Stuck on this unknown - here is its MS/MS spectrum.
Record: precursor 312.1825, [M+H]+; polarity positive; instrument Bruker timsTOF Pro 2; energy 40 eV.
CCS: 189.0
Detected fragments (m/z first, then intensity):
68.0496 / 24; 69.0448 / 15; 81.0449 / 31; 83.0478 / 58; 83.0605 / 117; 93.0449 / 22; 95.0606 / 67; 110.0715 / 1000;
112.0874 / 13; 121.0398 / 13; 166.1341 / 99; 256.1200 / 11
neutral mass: 311.1746
fragments: 166.1341 C9H16N3+; 110.0715 C5H8N3+; 95.0606 C5H7N2+
formula: C17H21N5O
rdbe: 10
groups: amide, aniline nitrogen, nitrile, benzene ring, pyrazole
smiles: CC(Nc1cnn(C(C)(C)C)c1)C(=O)Nc1cccc(C#N)c1
name: 2-[(1-tert-butyl-1H-pyrazol-4-yl)amino]-N-(3-cyanophenyl)propanamide
